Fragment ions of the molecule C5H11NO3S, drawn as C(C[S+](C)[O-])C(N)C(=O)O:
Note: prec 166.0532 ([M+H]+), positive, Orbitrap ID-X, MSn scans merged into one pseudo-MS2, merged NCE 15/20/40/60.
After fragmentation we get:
74.023 999
56.049 594
149.027 421
166.053 205
102.055 187
65.005 150
62.990 111
57.033 81
46.995 55
121.032 43
74.060 30
44.979 29
61.011 27
